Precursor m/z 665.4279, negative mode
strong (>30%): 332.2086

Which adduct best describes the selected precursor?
[2M-H]-
Neutral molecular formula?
C17H27N5O2
What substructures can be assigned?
amide, piperidine
Connectivity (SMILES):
CCC1CCCC1C(=O)N1CCC(c2n[nH]c(C(=O)NC)n2)CC1
Instrument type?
Bruker timsTOF Pro 2
Collision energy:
20/40/60 eV combined
CCS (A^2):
272.8
